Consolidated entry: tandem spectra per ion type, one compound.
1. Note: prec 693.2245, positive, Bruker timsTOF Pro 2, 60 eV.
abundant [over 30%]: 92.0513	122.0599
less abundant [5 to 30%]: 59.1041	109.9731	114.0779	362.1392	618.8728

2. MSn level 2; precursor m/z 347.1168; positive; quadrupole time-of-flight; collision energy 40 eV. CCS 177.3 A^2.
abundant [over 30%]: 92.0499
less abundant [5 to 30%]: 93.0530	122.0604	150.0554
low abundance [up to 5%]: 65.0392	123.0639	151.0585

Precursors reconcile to 346.1086 from 693.2245 as [2M+H]+; 346.1095 from 347.1168 as [M+H]+.
Question: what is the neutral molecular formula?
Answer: C18H19ClN2O3
Question: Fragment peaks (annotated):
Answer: from the [M+H]+ precursor, 150.0554 C8H8NO2+; 122.0604 C7H8NO+; 92.0499 C6H6N+
Question: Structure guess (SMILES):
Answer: COc1cc(C)cnc1C(=O)N1CCC(Oc2ccccc2Cl)C1
